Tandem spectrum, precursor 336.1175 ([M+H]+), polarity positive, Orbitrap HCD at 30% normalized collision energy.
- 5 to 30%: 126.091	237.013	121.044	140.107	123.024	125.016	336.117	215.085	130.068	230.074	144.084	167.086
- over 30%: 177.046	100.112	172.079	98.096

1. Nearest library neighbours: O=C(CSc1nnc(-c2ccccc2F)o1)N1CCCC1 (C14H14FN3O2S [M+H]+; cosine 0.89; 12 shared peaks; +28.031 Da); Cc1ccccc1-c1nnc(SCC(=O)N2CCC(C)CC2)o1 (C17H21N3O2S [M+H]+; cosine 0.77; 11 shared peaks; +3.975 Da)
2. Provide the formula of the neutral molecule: C16H18FN3O2S
3. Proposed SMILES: CC1CCCCN1C(=O)CSc1nnc(-c2ccc(F)cc2)o1
